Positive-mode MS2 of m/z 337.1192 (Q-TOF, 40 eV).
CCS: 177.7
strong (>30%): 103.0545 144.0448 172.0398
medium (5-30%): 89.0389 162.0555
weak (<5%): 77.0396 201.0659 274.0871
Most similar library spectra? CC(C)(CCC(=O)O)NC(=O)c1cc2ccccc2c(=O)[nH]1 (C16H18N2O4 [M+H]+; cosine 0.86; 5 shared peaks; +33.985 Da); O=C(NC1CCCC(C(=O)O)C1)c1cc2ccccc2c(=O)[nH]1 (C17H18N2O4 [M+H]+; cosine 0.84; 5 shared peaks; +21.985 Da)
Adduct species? [M+H]+
Candidate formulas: C19H16N2O4 (+2.7 ppm), C9H23ClFN4O4P (-3.0 ppm), C12H24F3O3PS (-4.9 ppm); 80 CHNOPSFCl formulas within 10 ppm
Top-ranked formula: C19H16N2O4
Ring/double-bond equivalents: 13
Output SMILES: O=C(NCC(C(=O)O)c1ccccc1)c1cc2ccccc2c(=O)[nH]1
Identity: 3-[(1-oxo-1,2-dihydroisoquinolin-3-yl)formamido]-2-phenylpropanoic acid
